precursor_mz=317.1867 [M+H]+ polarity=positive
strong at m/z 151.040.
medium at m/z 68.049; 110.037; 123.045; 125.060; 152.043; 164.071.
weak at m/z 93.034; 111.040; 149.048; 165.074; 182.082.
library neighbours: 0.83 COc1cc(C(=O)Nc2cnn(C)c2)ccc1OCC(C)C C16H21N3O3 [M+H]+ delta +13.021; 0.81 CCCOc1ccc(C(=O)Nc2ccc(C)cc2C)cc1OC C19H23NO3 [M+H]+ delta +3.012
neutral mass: 316.1787
formula: C18H24N2O3
fragments: 164.071 C9H10NO2+; 151.040 C8H7O3+; 125.060 C7H9O2+
rdbe: 8
groups: amide, methoxy, nitrile, benzene ring
smiles: COc1cc(C(=O)N(C)C(C)CC#N)ccc1OC1CCCC1
instrument: Bruker timsTOF Pro 2
collision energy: 40 eV
ccs: 183.1
